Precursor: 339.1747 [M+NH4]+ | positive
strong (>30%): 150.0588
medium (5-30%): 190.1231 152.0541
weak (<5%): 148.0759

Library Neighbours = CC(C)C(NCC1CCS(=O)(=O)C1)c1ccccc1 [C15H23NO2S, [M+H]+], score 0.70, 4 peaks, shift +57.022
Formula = C17H23NO3S
Groups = amide, sulfone, benzene ring
Smiles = Cc1ccc(C(=O)N(CCS(C)(=O)=O)C2CC2)c2c1CCC2
Instrument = Bruker timsTOF Pro 2
Collision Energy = 20 eV
Ccs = 178.7
